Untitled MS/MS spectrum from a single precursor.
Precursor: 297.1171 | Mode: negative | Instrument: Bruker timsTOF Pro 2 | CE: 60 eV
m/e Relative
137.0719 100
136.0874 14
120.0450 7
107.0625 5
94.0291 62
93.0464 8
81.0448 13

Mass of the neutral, [M-H]- basis: 297.1171 + 1.0073 = 298.1244 Da
Formula: C13H16F2N4O2, +0.8 ppm, RDBE 7 (one of 32 candidates at 10 ppm).
Peak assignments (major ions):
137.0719 C7H9N2O-, loss of C6H6F2N2O
136.0874 C7H10N3-, loss of C6H5F2NO2
120.0450 C7H6NO-, loss of C6H9F2N3O
94.0291 C5H4NO-, loss of C8H11F2N3O
81.0448 C4H5N2-, loss of C9H10F2N2O2
Fragment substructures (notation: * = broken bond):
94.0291 *C(=O)N1CCC(*)C1
These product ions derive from Nc1nc(O)cc(C2CCN(C(=O)C3CC(F)(F)C3)C2)n1, molecular formula C13H16F2N4O2.
